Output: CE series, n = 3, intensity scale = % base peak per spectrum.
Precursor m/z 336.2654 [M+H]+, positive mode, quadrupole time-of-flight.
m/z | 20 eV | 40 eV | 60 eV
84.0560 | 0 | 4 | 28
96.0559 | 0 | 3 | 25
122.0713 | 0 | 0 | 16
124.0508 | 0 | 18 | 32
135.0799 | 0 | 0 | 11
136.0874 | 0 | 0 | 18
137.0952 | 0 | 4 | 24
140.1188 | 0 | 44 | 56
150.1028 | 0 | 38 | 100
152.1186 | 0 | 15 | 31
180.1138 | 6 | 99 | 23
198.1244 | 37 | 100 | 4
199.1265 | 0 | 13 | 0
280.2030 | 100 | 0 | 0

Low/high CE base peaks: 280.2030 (C15H26N3O2+) / 150.1028 (C8H12N3+).
Formula	C19H33N3O2
Smiles	CC(C)(C)c1cc(NC(=O)COC2CCCCC2)n(C(C)(C)C)n1
